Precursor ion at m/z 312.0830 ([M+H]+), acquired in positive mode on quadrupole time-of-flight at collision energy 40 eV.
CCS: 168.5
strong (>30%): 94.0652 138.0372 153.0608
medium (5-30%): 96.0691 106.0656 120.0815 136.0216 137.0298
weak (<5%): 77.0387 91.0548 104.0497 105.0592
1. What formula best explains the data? C13H17N3O2S2
2. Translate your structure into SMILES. CCn1cc(S(=O)(=O)N(C)c2ccccc2SC)cn1
3. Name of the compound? 1-ethyl-N-methyl-N-[2-(methylsulfanyl)phenyl]-1H-pyrazole-4-sulfonamide
